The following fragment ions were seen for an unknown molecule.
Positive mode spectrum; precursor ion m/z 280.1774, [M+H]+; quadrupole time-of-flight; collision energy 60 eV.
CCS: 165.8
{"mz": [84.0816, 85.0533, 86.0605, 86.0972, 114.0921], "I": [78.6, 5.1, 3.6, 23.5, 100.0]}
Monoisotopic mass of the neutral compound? 279.1695
Precursor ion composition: C13H22N5O2+
Which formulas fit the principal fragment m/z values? 114.0921 C6H12NO+, 86.0972 C5H12N+, 86.0605 C4H8NO+, 84.0816 C5H10N+
m/z 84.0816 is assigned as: C5H10N+
Neutral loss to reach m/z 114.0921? C7H10N4O
Predicted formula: C13H21N5O2
How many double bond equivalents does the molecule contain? 6
Functional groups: amide, tertiary amine, aniline nitrogen, morpholine
Q: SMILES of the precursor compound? CCN1CCOCC1C(=O)NCCNc1cnccn1
